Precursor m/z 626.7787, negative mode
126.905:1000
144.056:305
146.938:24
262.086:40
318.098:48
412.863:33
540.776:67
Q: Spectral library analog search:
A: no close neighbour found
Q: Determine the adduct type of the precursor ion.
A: [M-H]-
Q: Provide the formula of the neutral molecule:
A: C12H11I3N2O4
Q: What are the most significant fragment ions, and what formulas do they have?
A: 540.776 C9H8I3N2O-, 126.905 I-
Q: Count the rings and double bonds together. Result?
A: 7
Q: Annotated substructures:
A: carboxylic acid; amide; benzene ring
Q: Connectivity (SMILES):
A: CC(=O)Nc1c(I)c(C(=O)O)c(I)c(N(C)C(C)=O)c1I
Q: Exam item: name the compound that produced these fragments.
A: Metrizoic acid
Q: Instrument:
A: Orbitrap ID-X
Q: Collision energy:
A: NCE 20
